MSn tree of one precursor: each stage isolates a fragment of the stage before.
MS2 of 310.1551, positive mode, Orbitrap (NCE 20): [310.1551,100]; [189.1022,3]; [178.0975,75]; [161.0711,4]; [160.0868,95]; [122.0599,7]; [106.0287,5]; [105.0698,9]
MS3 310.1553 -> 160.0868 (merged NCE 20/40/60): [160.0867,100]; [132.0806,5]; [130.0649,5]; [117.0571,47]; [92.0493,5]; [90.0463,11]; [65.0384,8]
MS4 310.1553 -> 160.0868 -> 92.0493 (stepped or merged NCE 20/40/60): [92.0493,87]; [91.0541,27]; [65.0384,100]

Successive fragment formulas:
C18H20N3O2+ -(C9H10O2)-> C9H10N3+ -(C3H4N2)-> C6H6N+
- So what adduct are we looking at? [M+H]+
- Proposed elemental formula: C18H19N3O2
- Give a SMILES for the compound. n1cccc(C2(O)CC(C)=NN2C(=O)Cc2ccc(C)cc2)c1
